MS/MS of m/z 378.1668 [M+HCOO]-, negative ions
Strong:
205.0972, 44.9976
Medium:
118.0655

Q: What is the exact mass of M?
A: 333.1689
Q: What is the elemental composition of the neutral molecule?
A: C17H23N3O4
Q: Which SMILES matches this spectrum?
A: COC(=O)N1CCc2ccc(NC(=O)NC3CCOCC3)cc2C1
Q: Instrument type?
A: Orbitrap ID-X
Q: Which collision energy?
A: NCE 60%
